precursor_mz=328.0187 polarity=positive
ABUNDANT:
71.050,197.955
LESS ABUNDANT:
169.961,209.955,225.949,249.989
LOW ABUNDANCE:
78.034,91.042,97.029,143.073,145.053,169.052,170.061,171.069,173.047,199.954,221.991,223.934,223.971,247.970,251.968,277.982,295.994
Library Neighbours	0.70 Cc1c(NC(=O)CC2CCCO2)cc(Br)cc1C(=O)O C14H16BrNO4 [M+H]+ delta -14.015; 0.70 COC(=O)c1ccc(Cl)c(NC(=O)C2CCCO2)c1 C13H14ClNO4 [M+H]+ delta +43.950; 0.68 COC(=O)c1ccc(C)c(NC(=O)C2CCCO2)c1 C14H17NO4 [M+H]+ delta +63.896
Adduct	[M+H]+
Neutral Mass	327.0106
Formula	C13H14BrNO4
Smiles	COC(=O)c1ccc(Br)cc1NC(=O)C1CCCO1
Name	methyl 4-bromo-2-[(2R)-oxolane-2-amido]benzoate
Instrument	Bruker timsTOF Pro 2
Collision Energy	40 eV
Ccs	163.7
